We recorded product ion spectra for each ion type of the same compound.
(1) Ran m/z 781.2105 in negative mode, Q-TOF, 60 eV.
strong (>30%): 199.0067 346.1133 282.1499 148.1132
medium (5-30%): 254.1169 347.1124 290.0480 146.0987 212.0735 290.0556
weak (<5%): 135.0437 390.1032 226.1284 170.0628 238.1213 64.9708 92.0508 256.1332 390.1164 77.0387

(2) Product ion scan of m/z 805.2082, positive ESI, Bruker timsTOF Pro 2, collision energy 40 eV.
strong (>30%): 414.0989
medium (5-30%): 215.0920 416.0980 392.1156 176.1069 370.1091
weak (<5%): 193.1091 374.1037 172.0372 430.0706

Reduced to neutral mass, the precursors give 391.1089 from 781.2105 as [2M-H]-; 391.1095 from 805.2082 as [2M+Na]+.
Predicted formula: C19H21NO6S. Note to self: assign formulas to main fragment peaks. from the [2M-H]- precursor, 290.0480 C14H12NO4S-; 212.0735 C10H14NO2S-; 199.0067 C8H7O4S-; 148.1132 C10H14N-; 146.0987 C10H12N-. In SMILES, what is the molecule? CCCCN(c1ccccc1C(=O)O)S(=O)(=O)c1ccc2c(c1)OCCO2.
